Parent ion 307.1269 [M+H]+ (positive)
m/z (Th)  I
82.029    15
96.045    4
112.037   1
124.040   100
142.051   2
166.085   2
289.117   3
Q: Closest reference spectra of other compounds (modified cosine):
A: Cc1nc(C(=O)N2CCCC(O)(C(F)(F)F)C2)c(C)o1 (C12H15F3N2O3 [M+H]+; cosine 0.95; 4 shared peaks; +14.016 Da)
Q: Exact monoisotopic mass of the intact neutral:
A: 306.1191
Q: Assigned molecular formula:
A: C13H17F3N2O3
Q: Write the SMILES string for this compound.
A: Cc1nc(C(=O)N2CCCCC2C(O)C(F)(F)F)c(C)o1
Q: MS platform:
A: Bruker timsTOF Pro 2
Q: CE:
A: 40 eV
Q: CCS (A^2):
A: 159.9
